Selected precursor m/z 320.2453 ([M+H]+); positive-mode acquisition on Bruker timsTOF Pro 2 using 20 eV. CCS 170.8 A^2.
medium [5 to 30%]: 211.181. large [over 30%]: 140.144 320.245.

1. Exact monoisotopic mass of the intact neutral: 319.2372
2. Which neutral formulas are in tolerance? C17H29N5O (+2.5 ppm), C15H34N3O2P (-2.6 ppm), C16H34ClN3O (-3.2 ppm), C17H37NS2 (+4.0 ppm), C16H33NO5 (+6.7 ppm); 7 CHNOPSFCl formulas within 10 ppm
3. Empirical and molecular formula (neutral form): C17H29N5O
4. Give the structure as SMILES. CC(C)C(C(=O)NCCn1cnnc1C1CC1)N1CCCCC1
5. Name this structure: N-[2-(3-cyclopropyl-4H-1,2,4-triazol-4-yl)ethyl]-3-methyl-2-(piperidin-1-yl)butanamide
